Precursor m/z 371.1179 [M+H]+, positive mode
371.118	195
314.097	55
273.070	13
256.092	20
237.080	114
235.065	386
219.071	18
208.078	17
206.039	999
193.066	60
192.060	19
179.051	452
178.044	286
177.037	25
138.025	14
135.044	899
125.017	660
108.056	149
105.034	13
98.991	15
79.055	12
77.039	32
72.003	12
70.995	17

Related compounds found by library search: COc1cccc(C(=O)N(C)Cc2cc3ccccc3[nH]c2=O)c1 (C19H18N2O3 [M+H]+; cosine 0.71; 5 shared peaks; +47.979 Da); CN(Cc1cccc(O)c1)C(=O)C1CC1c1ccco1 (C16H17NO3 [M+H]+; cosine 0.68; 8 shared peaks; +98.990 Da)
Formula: C18H18N4O3S
SMILES: Cc1nc(-c2cnn(C)c2)sc1C(=O)N(C)Cc1ccc2c(c1)OCO2
Instrument: Bruker timsTOF Pro 2
Which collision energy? 40 eV
CCS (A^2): 189.3
